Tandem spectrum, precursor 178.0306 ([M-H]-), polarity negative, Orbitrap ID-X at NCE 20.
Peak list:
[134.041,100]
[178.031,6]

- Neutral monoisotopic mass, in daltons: 179.0383
- Proposed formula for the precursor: C9H5FNO2-
- Major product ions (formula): 134.041 C8H5FN-
- Identify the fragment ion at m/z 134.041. C8H5FN-
- What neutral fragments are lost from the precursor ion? CO2 (carbon dioxide) to 134.041
- Assigned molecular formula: C9H6FNO2
- Degree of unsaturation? 7
- Present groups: carboxylic acid; benzene ring; indole; aryl fluoride
- In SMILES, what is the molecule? O=C(O)c1cc2ccc(F)cc2[nH]1
- Which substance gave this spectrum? 6-Fluoroindole-2-carboxylic acid
